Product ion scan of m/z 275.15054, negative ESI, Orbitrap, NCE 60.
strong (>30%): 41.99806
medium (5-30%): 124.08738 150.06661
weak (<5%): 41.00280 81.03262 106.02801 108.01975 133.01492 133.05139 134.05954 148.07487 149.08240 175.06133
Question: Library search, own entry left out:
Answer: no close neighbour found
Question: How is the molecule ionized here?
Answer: [M-H]-
Question: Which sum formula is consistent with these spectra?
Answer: C14H20N4O2
Question: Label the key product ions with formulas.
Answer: 150.06661 C7H8N3O-; 124.08738 C6H10N3-; 41.99806 CNO-
Question: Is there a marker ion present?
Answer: 41.99806 = cyanate
Question: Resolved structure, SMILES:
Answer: C(CCC#CC)C(=O)Nc1c(C(N)=O)n[nH]c1C(C)C
